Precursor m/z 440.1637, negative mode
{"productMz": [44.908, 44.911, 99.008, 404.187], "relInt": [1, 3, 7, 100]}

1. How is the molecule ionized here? [M+Cl]-
2. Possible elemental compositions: C25H27NO4 (+0.7 ppm), C15H25F2N7O4 (+1.7 ppm), C26H23N5 (-2.6 ppm), C13H30F3N7S2 (-3.3 ppm), C18H24FN7O3 (+4.5 ppm); 46 CHNOPSFCl formulas within 5 ppm
3. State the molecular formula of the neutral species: C25H27NO4
4. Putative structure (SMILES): CCCCOC(=O)C1=C(C)NC2=C(C(=O)CC(c3ccccc3)C2)C1c1ccco1
5. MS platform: Orbitrap ID-X
6. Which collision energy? NCE 15
